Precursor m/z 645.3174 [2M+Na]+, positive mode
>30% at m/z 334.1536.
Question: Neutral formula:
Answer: C18H21N3O2
Question: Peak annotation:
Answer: 334.1536 C18H21N3NaO2+
Question: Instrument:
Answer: Bruker timsTOF Pro 2
Question: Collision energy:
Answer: stepped 20/40/60 eV
Question: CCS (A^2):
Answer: 241.2
